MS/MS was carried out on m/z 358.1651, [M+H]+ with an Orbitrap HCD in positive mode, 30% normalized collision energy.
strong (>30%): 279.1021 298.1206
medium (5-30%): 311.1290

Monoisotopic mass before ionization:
357.1576
Molecular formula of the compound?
C20H23NO5
Output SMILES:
COc1cc2c(cc1O)CC1c3c(cc(OC)c(OC)c3-2)CC[N+]1(C)[O-]
Proper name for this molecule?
Rogersine beta-N-oxide
